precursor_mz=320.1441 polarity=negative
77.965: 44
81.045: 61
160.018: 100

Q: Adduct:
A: [M-H]-
Q: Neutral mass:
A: 321.1511
Q: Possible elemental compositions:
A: C16H23N3O2S (+0.9 ppm), C14H25FNO4P (+2.7 ppm), C13H25Cl2N5 (+8.3 ppm); 33 CHNOPSFCl formulas within 10 ppm
Q: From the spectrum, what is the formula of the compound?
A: C16H23N3O2S
Q: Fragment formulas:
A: 160.018 C4H6N3O2S-, 81.045 C4H5N2-, 77.965 NO2S-
Q: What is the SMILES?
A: CC(C)C(CNS(=O)(=O)c1cnn(C)c1)Cc1ccccc1
Q: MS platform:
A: Bruker timsTOF Pro 2
Q: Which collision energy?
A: 40 eV
Q: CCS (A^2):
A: 179.2
